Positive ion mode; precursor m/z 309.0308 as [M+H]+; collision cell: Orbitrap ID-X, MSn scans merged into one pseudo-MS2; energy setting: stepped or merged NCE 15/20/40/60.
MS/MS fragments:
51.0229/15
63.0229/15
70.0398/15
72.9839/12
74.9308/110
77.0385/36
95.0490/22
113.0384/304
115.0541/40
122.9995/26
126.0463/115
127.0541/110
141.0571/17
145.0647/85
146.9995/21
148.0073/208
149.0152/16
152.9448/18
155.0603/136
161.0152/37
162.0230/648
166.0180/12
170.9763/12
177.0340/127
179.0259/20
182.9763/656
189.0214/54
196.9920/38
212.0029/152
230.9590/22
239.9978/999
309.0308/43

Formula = C13H10Cl2N4O
Smiles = Clc1ccc(Cl)c(-c2ccc(CNn3cnnc3)o2)c1
